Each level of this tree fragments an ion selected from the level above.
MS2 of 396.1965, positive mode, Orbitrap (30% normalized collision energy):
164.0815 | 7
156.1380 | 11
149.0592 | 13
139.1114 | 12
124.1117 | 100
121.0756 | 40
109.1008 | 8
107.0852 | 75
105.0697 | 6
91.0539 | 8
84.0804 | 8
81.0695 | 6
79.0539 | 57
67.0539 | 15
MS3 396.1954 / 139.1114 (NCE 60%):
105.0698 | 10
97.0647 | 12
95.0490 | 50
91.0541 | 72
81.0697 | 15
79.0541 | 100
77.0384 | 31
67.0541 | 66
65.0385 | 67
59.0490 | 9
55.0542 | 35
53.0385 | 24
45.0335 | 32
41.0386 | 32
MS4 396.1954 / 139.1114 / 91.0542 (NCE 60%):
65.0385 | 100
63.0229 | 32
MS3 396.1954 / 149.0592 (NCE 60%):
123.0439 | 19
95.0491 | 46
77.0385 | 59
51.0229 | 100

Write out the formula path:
C19H30N3O4S+, minus C10H15N3O3S gives C9H15O+, minus C2H8O gives C7H7+
C19H30N3O4S+, minus C10H21N3O2S gives C9H9O2+
Which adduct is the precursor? [M+H]+
Molecular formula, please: C19H29N3O4S
Which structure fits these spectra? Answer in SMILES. CCS(=O)(=O)Nc1ccc(NC(=O)NC2C(C)C(OC)C23CCC3)cc1C
